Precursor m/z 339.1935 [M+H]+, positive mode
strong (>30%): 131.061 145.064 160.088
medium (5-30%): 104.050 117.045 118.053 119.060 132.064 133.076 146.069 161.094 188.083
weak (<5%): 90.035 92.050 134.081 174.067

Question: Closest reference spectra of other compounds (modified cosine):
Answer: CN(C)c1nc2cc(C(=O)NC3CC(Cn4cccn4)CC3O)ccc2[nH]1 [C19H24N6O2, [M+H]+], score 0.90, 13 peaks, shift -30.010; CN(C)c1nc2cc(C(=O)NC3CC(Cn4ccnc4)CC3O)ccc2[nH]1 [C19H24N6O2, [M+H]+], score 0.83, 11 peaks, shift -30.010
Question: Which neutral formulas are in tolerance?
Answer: C10H24ClFN10 (+1.3 ppm), C15H23FN6O2 (-1.3 ppm), C18H22N6O (+2.1 ppm), C16H32Cl2N2O (-8.7 ppm); 35 CHNOPSFCl formulas within 10 ppm
Question: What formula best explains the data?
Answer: C18H22N6O
Question: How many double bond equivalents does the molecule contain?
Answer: 11
Question: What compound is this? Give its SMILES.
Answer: c12ccc(C(=O)N3CCCCC3c3cc[nH]n3)cc1nc(N(C)C)[nH]2
Question: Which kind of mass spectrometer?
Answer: Bruker timsTOF Pro 2
Question: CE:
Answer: 60 eV
Question: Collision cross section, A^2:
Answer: 191.1
